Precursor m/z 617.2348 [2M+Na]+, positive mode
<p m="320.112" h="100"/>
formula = C15H15N5O2
precursor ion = C30H30N10NaO4+
fragments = 320.112 C15H15N5NaO2+
instrument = Bruker timsTOF Pro 2
collision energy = 20 eV
ccs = 239.6
